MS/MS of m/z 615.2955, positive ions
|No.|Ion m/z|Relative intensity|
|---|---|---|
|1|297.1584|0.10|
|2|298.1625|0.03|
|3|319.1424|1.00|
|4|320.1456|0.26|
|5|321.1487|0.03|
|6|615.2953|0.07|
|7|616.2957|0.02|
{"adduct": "[2M+Na]+", "formula": "C18H20N2O2", "precursor_ion": "C36H40N4NaO4+", "fragments": "319.1424 C18H20N2NaO2+", "instrument": "Bruker timsTOF Pro 2", "collision_energy": "20 eV", "ccs": "249.9"}
